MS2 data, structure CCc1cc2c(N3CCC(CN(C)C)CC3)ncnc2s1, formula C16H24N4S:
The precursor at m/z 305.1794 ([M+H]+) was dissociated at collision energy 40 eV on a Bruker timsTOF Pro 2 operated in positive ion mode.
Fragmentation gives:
260.1221	100 C14H18N3S+
126.1280	71 C8H16N+
192.0593	65 C9H10N3S+
164.0405	16 C8H8N2S+
206.0738	16 C10H12N3S+
232.0904	15 C12H14N3S+
165.0481	14 C8H9N2S+
205.0685	13 C10H11N3S+
180.0589	12 C8H10N3S+
218.0745	11 C11H12N3S+
305.1800	9 C16H25N4S+
246.1057	9 C13H16N3S+
248.1222	8 C13H18N3S+
163.0329	7 C8H7N2S+
178.0558	7
204.0590	7 C10H10N3S+
262.1182	6
245.0980	5 C13H15N3S+
231.0892	5
CCS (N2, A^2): 177.5
